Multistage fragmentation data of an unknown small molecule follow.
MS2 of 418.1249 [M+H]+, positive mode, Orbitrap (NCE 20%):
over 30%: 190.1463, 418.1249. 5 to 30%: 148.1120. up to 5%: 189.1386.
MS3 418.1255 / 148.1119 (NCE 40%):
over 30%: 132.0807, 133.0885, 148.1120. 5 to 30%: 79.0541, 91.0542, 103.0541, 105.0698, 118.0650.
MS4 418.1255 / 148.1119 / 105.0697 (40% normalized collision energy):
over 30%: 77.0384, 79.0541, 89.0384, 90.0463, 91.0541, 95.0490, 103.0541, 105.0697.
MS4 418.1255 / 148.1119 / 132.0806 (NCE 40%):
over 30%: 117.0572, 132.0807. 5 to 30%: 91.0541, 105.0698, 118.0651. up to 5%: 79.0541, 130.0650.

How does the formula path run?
C20H24N3O3S2+, minus C10H10N2O3S2 gives C10H14N+, minus C2H5N gives C8H9+
C20H24N3O3S2+, minus C10H10N2O3S2 gives C10H14N+, minus CH4 gives C9H10N+
Which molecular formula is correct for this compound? C20H23N3O3S2. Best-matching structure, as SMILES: Cc1ccc(N2CCN(S(=O)(=O)c3cc(-c4cc(C)no4)cs3)CC2)c(C)c1. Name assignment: 1-(2,4-DIMETHYLPHENYL)-4-{[4-(3-METHYL-1,2-OXAZOL-5-YL)THIOPHEN-2-YL]SULFONYL}PIPERAZINE.
